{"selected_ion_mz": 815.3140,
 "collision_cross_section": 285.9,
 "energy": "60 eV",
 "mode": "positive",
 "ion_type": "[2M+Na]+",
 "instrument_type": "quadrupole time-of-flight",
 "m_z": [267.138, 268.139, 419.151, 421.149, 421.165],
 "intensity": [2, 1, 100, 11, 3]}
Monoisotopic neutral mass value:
396.1620
Give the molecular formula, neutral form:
C21H24N4O2S
The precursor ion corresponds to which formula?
C42H48N8NaO4S2+
Putative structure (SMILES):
N#Cc1c2c(n(CC3CCCO3)c1NC(=O)CSc1ccccn1)CCCC2
